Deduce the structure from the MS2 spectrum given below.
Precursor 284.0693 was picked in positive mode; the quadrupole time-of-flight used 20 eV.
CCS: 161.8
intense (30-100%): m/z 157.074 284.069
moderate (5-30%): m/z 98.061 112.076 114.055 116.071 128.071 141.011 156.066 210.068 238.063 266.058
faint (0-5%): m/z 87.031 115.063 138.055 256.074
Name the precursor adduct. [M+H]+. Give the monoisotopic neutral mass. 283.0611. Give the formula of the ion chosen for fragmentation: C13H15ClNO4+. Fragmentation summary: 266.058 C13H13ClNO3+; 210.068 C11H13ClNO+; 157.074 C7H11NO3+; 156.066 C7H10NO3+; 141.011 C7H6ClO+; 128.071 C6H10NO2+; 116.071 C5H10NO2+; 112.076 C6H10NO+. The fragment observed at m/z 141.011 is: C7H6ClO+. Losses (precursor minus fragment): H2O (water) to 266.058. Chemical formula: C13H14ClNO4. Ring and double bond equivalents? 7. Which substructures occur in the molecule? carboxylic acid, amide, benzene ring, pyrrolidine, aryl chloride. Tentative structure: O=C(O)C1CCN(C(=O)COc2ccccc2Cl)C1.
